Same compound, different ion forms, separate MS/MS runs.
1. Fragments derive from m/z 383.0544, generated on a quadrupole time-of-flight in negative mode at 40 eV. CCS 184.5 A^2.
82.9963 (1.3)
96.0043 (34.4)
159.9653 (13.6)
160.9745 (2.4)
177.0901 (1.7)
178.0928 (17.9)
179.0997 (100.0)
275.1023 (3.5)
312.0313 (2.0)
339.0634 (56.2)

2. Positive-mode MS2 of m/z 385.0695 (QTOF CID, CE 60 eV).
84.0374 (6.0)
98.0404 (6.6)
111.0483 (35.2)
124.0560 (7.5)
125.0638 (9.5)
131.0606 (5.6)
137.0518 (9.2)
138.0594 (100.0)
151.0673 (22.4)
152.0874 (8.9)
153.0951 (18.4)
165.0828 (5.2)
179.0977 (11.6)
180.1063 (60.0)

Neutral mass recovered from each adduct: 384.0617 from 383.0544 as [M-H]-, 384.0622 from 385.0695 as [M+H]+.
{"formula": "C16H17FN2O4S2", "fragments": "from the [M+H]+ precursor, 179.0977 C10H12FN2+; 152.0874 C9H11FN+; 151.0673 C8H8FN2+; 137.0518 C7H6FN2+; 124.0560 C7H7FN+", "smiles": "Cc1sc(C(=O)O)cc1S(=O)(=O)Nc1cc(F)cc(N2CCCC2)c1"}
